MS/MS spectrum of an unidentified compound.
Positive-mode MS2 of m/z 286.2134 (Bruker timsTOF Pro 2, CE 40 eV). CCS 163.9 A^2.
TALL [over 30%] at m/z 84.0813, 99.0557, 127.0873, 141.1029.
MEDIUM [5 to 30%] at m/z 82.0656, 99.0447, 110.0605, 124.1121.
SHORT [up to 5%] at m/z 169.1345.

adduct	[M+H]+
formula	C14H27N3O3
smiles	CC(C)NC1CCN(C(=O)NCC2COCCO2)CC1
